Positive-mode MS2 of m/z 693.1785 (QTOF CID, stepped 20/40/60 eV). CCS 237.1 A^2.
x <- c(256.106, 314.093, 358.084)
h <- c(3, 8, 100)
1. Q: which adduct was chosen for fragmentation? [2M+Na]+
2. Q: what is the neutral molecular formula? C15H17N3O4S
3. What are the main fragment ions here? 314.093 C14H17N3NaO2S+
4. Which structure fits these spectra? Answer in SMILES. Cc1noc(C)c1CC(=O)N1CCCC1c1nc(C(=O)O)cs1
